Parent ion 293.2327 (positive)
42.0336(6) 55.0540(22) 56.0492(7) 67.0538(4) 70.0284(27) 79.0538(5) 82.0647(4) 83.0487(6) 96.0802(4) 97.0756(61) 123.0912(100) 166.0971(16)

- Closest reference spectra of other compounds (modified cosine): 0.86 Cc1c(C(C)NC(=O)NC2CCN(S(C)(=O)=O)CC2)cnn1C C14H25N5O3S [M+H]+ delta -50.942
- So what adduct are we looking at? [M+H]+
- Formula: C16H28N4O
- Annotation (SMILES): n1(C)ncc(C(C)NC(=O)N(C)CC2CCCCC2)c1C
- Instrument: Orbitrap ID-X
- Energy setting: NCE 60
